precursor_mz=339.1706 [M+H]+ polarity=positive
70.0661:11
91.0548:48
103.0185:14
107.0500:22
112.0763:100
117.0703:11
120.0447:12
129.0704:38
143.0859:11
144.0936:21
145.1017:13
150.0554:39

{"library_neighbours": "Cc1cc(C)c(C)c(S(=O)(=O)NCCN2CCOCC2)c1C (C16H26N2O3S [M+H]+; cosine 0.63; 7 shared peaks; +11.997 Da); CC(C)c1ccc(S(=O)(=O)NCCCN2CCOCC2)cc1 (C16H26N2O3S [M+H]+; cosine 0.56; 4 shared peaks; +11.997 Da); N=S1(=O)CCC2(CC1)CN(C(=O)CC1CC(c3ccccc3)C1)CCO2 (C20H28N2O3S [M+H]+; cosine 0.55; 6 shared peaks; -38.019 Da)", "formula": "C20H22N2O3", "fragments": "150.0554 C8H8NO2+, 129.0704 C10H9+, 112.0763 C6H10NO+, 107.0500 C7H7O+, 91.0548 C7H7+", "groups": "amide, benzene ring, pyrrolidine", "smiles": "C(=O)(COc1ccc(C(N)=O)cc1)N1CCCC1Cc1ccccc1", "name": "4-[2-(2-benzylpyrrolidin-1-yl)-2-oxoethoxy]benzamide", "instrument": "Bruker timsTOF Pro 2", "collision_energy": "40 eV", "ccs": "183.7"}
